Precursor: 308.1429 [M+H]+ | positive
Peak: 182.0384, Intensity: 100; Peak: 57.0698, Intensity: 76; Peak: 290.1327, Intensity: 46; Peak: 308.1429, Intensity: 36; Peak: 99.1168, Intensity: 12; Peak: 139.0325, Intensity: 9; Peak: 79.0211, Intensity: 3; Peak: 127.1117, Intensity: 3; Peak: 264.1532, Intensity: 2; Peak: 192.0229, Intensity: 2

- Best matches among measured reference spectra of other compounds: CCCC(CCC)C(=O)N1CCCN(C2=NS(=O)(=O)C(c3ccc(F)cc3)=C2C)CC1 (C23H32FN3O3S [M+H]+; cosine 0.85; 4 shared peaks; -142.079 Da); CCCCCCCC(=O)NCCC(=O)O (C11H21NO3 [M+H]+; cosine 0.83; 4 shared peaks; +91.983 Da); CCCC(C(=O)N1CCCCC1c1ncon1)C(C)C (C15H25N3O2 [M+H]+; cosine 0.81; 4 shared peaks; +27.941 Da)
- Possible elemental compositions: C15H21N3O2S (+0.6 ppm), C12H19F2N3O4 (+4.1 ppm), C10H21F4N3OS (+4.8 ppm); 15 CHNOPSFCl formulas within 5 ppm
- What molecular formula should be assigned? C15H21N3O2S
- Give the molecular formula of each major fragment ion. 290.1327 C15H20N3OS+; 182.0384 C7H8N3OS+; 139.0325 C6H7N2S+; 99.1168 C7H15+; 57.0698 C4H9+
- Which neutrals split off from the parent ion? H2O (water) to 290.1327
- Which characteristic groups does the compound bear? amide; thiazole; pyrimidine
- Structure, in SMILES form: CCCC(CCC)C(=O)Nc1c(C)nc2sccn2c1=O
- Instrument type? Orbitrap ID-X
- Energy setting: NCE 20
